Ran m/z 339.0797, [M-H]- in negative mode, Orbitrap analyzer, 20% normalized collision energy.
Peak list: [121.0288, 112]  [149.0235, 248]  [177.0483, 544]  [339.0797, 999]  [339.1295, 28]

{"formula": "C18H16N2O3S", "smiles": "CCc1cccc2sc(NC(=O)C3COc4ccccc4O3)nc12"}
